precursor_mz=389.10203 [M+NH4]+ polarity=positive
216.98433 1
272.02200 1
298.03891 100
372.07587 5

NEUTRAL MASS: 371.0684
FORMULA: C15H15ClFN3O5
SMILES: c1nn(C)c(=O)n(-c2cc(OC(C)C(=O)OCC)c(Cl)cc2F)c1=O
INSTRUMENT: Orbitrap ID-X
COLLISION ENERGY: NCE 20
